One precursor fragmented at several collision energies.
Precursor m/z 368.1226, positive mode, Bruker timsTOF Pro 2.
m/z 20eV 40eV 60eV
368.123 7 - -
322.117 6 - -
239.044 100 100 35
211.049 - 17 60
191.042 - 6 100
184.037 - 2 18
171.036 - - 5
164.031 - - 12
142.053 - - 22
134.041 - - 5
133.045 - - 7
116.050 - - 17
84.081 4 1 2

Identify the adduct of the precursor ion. [M+H]+. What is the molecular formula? C17H16F3N3O3. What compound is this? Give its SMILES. C1CCCC(C(=O)O)N1C(=O)c1ccc(-n2ccc(C(F)(F)F)n2)cc1.
